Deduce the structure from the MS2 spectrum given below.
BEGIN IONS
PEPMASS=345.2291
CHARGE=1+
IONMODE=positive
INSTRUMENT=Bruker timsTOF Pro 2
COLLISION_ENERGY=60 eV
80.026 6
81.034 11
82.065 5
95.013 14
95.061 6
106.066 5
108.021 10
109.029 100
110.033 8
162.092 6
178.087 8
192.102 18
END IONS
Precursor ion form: [M+H]+
What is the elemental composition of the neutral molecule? C19H28N4O2
Structure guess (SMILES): CCN(CC)Cc1ccc(C(=O)N2CCCC2Cn2cc(C)cn2)o1
